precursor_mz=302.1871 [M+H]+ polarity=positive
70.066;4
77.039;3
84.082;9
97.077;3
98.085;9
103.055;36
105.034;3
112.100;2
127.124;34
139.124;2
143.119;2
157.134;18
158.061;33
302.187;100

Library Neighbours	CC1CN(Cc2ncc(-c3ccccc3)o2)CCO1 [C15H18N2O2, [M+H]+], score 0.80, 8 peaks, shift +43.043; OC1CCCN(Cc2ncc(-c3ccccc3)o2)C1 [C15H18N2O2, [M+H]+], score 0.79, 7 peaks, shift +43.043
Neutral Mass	301.1790
Formula	C17H23N3O2
Smiles	OCCCN1CCN(Cc2nc(-c3ccccc3)co2)CC1
Instrument	Bruker timsTOF Pro 2
Collision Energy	stepped 20/40/60 eV
Ccs	179.5
